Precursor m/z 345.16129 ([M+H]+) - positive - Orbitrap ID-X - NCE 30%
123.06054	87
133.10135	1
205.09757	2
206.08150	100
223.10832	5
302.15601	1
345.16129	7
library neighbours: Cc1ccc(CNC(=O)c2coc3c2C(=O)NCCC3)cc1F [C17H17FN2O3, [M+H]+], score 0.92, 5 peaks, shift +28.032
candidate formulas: C19H21FN2O3 (+1.1 ppm), C11H28N4O4S2 (-3.4 ppm), C13H22FN6O2P (+4.1 ppm), C9H22F2N8O2S (-4.2 ppm), C22H20N2O2 (+4.5 ppm); 32 CHNOPSFCl formulas within 5 ppm
formula: C19H21FN2O3
fragments: 223.10832 C11H15N2O3+, 206.08150 C11H12NO3+, 123.06054 C8H8F+
smiles: Cc1ccc(CNC(=O)c2coc3c2C(=O)NCC(C)(C)C3)cc1F
